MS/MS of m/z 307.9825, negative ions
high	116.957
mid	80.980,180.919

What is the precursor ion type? [M-H]-
Possible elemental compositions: C10H12ClNO4S2 (+0.5 ppm), C9H10ClFN3O2PS (-2.0 ppm), C15H7Cl2F2N (-8.4 ppm); 65 CHNOPSFCl formulas within 10 ppm
So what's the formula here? C10H12ClNO4S2
Translate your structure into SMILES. CC1CCN(S(=O)(=O)c2ccc(Cl)s2)C1C(=O)O
MS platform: Bruker timsTOF Pro 2
Energy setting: 40 eV
Collision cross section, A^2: 225.3
